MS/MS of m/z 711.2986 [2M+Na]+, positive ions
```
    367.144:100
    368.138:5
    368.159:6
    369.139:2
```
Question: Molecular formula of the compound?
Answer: C19H21FN2O3
Question: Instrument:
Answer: Bruker timsTOF Pro 2
Question: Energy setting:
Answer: 20 eV
Question: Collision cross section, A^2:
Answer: 262.4
